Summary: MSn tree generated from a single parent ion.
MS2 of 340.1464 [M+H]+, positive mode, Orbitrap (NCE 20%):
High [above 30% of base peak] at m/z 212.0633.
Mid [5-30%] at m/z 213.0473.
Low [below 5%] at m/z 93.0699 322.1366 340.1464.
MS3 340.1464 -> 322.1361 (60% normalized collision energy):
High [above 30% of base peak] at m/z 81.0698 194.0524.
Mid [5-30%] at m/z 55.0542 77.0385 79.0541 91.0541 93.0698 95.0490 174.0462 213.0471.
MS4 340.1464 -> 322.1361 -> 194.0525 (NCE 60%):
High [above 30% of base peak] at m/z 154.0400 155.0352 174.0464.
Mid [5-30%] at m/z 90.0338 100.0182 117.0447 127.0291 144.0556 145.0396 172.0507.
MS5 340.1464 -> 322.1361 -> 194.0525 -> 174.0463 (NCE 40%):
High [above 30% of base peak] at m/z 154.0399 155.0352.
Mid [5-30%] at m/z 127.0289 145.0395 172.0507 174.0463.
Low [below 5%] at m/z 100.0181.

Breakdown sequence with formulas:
C16H20F2N3O3+ -(H2O)-> C16H18F2N3O2+ -(C7H12O2)-> C9H6F2N3+ -(FH)-> C9H5FN3+
{"formula": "C16H19F2N3O3", "smiles": "O=C(NC1(CCO)CCOCC1)c1cccc2[nH]c(C(F)F)nc12"}
